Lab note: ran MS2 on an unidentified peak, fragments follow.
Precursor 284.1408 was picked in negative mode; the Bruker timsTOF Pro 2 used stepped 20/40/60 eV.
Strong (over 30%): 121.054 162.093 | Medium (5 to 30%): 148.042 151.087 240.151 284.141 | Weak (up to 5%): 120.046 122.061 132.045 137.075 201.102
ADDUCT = [M-H]-
FORMULA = C16H19N3O2
SMILES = CCc1cc(C(=O)N2CC(C)Oc3cc(C)ccc32)[nH]n1
